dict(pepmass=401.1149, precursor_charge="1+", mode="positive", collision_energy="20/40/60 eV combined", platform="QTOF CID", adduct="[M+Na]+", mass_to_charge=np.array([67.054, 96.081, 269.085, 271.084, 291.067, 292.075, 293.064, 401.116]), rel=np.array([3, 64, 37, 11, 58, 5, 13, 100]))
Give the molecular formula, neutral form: C18H20ClFN4O2
Top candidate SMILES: O=C(CNC1(c2noc(C3CC3)n2)CCCC1)Nc1ccc(F)cc1Cl
Exam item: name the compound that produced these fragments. N-(2-chloro-4-fluorophenyl)-2-{[1-(5-cyclopropyl-1,2,4-oxadiazol-3-yl)cyclopentyl]amino}acetamide
